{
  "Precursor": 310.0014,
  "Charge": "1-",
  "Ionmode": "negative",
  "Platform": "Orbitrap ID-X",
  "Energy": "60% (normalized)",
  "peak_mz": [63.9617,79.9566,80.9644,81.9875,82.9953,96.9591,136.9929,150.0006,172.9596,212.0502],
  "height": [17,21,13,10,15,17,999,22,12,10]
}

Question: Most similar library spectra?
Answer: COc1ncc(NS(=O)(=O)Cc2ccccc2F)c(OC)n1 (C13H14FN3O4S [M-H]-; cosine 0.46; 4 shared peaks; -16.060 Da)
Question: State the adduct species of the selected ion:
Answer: [M-H]-
Question: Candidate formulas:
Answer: C13H10FNO3S2 (+0.2 ppm), C14H6N3O4P (-2.9 ppm), C8H11ClFN5OS2 (+3.0 ppm), C8H10F5NO2S2 (+4.4 ppm), C7H8Cl2FN7O2 (-4.4 ppm); 41 CHNOPSFCl formulas within 5 ppm
Question: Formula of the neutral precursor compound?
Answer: C13H10FNO3S2
Question: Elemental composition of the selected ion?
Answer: C13H9FNO3S2-
Question: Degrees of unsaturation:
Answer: 9
Question: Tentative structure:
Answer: O=C1CS(=O)(=O)N(Cc2cccc(F)c2)c2ccsc21
